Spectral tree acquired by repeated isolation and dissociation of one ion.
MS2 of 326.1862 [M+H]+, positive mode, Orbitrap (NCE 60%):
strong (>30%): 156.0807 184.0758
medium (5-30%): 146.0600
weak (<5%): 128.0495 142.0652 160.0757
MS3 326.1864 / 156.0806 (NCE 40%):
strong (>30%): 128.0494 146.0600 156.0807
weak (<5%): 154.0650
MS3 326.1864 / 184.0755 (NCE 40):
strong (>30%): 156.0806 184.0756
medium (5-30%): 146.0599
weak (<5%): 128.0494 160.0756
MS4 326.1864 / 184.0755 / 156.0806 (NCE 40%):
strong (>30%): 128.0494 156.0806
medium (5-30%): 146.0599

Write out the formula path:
C19H24N3O2+, minus C8H14N2O2 gives C11H10N+
C19H24N3O2+, minus C7H14N2O gives C12H10NO+, minus CO gives C11H10N+
- Determine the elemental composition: C19H23N3O2
- Structure, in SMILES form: CNC(=O)C1CCN(C(=O)CCc2ccc3ccccc3n2)CC1
- Name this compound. N-methyl-1-[3-(quinolin-2-yl)propanoyl]piperidine-4-carboxamide
